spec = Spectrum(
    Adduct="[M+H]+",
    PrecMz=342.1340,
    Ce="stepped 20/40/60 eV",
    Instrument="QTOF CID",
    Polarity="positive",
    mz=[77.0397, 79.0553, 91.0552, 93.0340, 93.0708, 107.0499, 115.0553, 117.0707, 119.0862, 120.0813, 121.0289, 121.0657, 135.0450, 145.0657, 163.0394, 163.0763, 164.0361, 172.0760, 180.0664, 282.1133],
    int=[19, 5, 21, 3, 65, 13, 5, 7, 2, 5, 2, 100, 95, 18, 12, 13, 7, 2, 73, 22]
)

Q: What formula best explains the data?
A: C19H19NO5
Q: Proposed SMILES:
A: Cc1cccc(C(CC(=O)O)NC(=O)C2COc3ccccc3O2)c1
